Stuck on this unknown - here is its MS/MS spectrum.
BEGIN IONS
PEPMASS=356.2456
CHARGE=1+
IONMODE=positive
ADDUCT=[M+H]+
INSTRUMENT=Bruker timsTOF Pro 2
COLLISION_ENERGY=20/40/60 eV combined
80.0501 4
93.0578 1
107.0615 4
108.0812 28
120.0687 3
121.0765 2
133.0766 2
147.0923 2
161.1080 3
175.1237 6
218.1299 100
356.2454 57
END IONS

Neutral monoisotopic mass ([M+H]+): 356.2456 - 1.0073 = 355.2383 Da
Candidates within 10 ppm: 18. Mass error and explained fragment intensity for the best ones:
C17H30FN5O2 -0.1 ppm, 33%
C18H34N3O2P -1.5 ppm, 33%
C12H31ClFN9 +2.3 ppm, 67%
C20H29N5O +3.1 ppm, 97%
The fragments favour C20H29N5O (+3.1 ppm; RDBE 9).
MS2 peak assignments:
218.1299 C12H16N3O+, loss of C8H14N2
175.1237 C11H15N2+, loss of C9H15N3O
161.1080 C10H13N2+, loss of C10H17N3O
108.0812 C7H10N+, loss of C13H20N4O
107.0615 C6H7N2+, loss of C14H23N3O
80.0501 C5H6N+, loss of C15H24N4O
Proposed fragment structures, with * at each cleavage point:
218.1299 *C(=O)NCC1CCN(c2ccncc2)CC1
175.1237 *CC1CCN(c2ccncc2)CC1
161.1080 *C1CCN(c2ccncc2)CC1
108.0812 *Cc1ccn(CC)c1
All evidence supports C20H29N5O with the connectivity CCn1ccc(CN(C)C(=O)NCC2CCN(c3ccncc3)CC2)c1.
